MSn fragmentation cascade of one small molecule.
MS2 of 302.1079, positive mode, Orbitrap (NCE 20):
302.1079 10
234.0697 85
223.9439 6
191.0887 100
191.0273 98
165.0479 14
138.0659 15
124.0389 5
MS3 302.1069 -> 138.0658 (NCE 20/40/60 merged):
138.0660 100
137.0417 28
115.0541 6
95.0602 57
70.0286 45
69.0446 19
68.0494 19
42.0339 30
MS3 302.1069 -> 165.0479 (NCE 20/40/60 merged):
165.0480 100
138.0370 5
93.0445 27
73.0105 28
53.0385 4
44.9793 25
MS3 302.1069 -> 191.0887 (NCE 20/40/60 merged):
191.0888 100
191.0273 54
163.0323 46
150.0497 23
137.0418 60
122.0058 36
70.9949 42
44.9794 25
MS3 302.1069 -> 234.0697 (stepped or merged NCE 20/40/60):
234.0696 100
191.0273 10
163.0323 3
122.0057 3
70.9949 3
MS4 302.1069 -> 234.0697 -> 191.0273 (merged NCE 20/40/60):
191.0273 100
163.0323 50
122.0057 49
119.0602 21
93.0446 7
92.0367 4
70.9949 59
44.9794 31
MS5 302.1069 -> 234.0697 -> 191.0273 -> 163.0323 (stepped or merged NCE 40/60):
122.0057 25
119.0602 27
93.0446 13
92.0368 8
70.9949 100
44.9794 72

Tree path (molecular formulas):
C14H16N5OS+ -(C8H8N2S)-> C6H8N3O+
C14H16N5OS+ -(C6H7N3O)-> C8H9N2S+
C14H16N5OS+ -(C3H4N2)-> C11H12N3OS+ -(C2H5N)-> C9H7N2OS+ -(CO)-> C8H7N2S+
Precursor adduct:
[M+H]+
Which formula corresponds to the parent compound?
C14H15N5OS
Structural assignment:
Cc1nc(-n2cccc2)sc1C(=O)NCCn1cccn1
